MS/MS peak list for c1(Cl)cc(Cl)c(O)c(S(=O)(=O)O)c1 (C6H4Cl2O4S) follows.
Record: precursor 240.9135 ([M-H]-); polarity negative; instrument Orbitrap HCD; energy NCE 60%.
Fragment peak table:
(77.0029, 26)
(79.9570, 437)
(89.0029, 94)
(124.9796, 486)
(160.9563, 1000)
(240.9129, 20)
